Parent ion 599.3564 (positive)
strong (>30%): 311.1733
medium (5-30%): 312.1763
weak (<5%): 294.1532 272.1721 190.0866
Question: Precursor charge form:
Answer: [2M+Na]+
Question: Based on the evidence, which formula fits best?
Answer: C17H24N2O2
Question: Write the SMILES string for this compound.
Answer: COc1cccc2c1CCC2(N)C(=O)NC1CCCCC1
Question: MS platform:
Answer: Bruker timsTOF Pro 2
Question: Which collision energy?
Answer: 40 eV
Question: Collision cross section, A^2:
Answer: 254.7
